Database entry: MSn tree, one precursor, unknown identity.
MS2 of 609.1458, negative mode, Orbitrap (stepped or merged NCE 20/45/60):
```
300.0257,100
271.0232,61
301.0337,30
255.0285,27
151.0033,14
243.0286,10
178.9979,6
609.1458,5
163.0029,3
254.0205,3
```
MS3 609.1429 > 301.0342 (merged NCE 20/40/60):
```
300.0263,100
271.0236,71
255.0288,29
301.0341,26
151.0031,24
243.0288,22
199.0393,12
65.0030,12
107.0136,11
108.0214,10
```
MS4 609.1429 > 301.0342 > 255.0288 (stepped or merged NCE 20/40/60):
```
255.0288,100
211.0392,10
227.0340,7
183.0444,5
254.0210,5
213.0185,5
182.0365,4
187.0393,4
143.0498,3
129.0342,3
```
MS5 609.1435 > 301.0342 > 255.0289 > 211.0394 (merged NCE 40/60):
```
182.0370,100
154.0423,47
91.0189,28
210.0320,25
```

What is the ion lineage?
C27H29O16- -(C12H20O9)-> C15H9O7- -(CH2O2)-> C14H7O5- -(CO2)-> C13H7O3-
ADDUCT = [M-H]-
FORMULA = C27H30O16
SMILES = CC1OC(OCC2OC(Oc3c(-c4ccc(O)c(O)c4)oc4cc(O)cc(O)c4c3=O)C(O)C(O)C2O)C(O)C(O)C1O
